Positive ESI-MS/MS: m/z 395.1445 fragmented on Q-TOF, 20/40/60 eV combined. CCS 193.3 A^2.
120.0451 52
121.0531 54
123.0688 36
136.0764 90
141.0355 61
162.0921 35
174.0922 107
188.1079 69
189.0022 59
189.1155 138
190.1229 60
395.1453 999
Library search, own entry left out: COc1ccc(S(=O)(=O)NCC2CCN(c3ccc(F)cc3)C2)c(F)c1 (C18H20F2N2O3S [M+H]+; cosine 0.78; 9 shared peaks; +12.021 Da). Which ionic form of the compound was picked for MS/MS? [M+H]+. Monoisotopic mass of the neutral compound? 394.1363. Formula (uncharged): C19H23FN2O4S. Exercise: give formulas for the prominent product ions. 190.1229 C12H16NO+, 189.0022 C7H6FO3S+. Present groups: methoxy, aniline nitrogen, sulfonamide, benzene ring, pyrrolidine, aryl fluoride. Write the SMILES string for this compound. COc1ccc(S(=O)(=O)NCC2CCN(c3ccccc3OC)C2)c(F)c1.
